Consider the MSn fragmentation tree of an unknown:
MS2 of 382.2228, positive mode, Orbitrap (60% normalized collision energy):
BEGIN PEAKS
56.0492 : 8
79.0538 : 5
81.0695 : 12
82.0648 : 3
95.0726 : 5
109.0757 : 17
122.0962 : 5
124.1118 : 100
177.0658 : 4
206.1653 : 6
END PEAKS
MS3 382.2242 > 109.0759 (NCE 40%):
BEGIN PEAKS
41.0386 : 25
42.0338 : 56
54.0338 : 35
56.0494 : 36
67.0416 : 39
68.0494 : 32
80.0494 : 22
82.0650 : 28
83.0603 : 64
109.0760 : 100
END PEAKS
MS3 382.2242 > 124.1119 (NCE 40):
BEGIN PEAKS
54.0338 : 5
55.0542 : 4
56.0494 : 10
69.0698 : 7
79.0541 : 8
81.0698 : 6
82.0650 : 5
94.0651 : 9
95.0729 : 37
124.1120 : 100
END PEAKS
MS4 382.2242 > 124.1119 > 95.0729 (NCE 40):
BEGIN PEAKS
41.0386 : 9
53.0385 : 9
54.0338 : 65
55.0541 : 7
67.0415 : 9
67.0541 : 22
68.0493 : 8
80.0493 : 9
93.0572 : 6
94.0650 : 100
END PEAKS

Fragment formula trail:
C21H28N5O2+ -(C15H19N3O2)-> C6H9N2+
C21H28N5O2+ -(C13H14N4O2)-> C8H14N+ -(C2H5)-> C6H9N+
Question: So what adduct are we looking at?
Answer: [M+H]+
Question: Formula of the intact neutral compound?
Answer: C21H27N5O2
Question: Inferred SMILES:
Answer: COc1ccc2c(=O)n(CC3CCN(CCn4cc(C)cn4)CC3)cnc2c1
